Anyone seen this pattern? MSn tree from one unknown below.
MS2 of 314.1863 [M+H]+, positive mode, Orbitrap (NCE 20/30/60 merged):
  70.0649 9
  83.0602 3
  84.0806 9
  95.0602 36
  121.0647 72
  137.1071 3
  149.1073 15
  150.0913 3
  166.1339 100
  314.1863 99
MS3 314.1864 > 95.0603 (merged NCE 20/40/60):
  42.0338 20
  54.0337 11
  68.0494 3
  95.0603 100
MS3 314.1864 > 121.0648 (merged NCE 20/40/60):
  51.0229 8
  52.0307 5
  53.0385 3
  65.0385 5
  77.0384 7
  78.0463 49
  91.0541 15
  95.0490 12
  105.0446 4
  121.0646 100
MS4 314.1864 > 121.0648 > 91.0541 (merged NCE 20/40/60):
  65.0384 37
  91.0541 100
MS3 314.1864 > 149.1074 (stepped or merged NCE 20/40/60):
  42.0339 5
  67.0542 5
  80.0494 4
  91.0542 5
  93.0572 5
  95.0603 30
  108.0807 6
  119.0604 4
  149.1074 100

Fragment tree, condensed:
C18H24N3O2+ -(C13H17NO2)-> C5H7N2+
C18H24N3O2+ -(C10H15N3O)-> C8H9O+ -(CH2O)-> C7H7+
C18H24N3O2+ -(C9H11NO2)-> C9H13N2+
Question: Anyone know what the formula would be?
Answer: C18H23N3O2
Question: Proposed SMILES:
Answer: COc1ccc(CC(=O)N2CCCC(c3cnn(C)c3)C2)cc1
